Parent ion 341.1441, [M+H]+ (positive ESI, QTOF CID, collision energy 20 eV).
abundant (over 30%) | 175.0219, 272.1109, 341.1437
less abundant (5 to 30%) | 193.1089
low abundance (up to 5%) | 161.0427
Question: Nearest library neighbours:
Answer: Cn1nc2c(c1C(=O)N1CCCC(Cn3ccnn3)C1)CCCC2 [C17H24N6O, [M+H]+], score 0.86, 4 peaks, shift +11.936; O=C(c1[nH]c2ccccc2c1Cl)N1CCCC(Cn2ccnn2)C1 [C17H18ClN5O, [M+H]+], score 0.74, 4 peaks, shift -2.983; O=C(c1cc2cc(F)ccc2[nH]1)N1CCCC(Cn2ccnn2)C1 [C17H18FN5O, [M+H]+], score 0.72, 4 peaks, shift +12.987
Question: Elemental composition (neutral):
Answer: C18H20N4OS
Question: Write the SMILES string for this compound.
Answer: Cc1ccc2sc(C(=O)N3CCCC(Cn4cncn4)C3)cc2c1
